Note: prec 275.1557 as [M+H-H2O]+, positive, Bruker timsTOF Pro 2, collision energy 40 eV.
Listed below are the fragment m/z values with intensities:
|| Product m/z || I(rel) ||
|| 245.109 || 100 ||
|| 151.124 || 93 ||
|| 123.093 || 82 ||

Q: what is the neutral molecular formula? C16H21FN2O2
Annotated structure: c12cc(F)ccc1CC(C(=O)N(C)C1(CN)CCC1)CO2
